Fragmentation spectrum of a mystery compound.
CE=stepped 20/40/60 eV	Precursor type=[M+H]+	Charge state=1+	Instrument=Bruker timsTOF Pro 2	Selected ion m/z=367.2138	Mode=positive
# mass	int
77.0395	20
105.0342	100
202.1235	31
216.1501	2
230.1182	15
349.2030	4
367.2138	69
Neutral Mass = 366.2056
Precursor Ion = C21H27N4O2+
Diagnostic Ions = 105.0342 = benzoyl; 77.0395 = phenyl
Formula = C21H26N4O2
Groups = amide; benzene ring; piperidine; pyrazole
Name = 1-benzoyl-3-methyl-N-{4H,5H,6H,7H-pyrazolo[1,5-a]pyridin-2-yl}piperidine-3-carboxamide
Smiles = CC1(C(=O)Nc2cc3n(n2)CCCC3)CCCN(C(=O)c2ccccc2)C1
